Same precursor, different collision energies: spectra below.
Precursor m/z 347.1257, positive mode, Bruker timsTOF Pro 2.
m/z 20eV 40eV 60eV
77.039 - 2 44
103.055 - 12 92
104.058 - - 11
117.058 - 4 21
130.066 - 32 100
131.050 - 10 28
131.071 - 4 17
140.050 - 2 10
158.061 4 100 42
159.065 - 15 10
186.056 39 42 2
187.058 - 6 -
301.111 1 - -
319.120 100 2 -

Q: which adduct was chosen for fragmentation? [M+H]+
What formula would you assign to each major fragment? 186.056 C11H8NO2+, 158.061 C10H8NO+, 140.050 C10H6N+, 130.066 C9H8N+, 117.058 C8H7N+, 77.039 C6H5+
Give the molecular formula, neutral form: C18H14N6O2
Structural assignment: O=C(Nc1cccc(-n2cnnn2)c1)c1ccc(-c2ccco2)nc1C
